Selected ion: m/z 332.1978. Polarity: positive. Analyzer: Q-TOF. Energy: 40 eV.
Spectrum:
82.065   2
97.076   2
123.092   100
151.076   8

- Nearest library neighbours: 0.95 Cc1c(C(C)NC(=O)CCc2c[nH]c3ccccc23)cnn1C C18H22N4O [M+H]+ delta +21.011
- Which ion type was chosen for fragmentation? [M+H]+
- Possible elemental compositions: C10H27ClFN7O2 (+1.9 ppm), C18H25N3O3 (+2.8 ppm), C12H27F2N3O5 (-4.1 ppm), C13H26ClN7O (+5.4 ppm); 23 CHNOPSFCl formulas within 10 ppm
- Neutral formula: C18H25N3O3
- Annotated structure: c1(C(C)NC(=O)CCc2ccc(OC)c(OC)c2)cnn(C)c1C
